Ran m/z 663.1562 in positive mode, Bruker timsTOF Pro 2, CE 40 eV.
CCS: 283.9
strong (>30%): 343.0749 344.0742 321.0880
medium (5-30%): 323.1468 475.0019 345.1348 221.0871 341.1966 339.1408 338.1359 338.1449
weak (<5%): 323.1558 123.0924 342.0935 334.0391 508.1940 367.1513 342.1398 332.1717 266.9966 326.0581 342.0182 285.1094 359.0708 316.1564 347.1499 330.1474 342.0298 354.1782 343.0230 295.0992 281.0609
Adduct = [2M+Na]+
Formula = C15H16N2O4S
Rdbe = 9
Smiles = COC(=O)c1ccc2c(c1)CCN2C(=O)CN1CSCC1=O
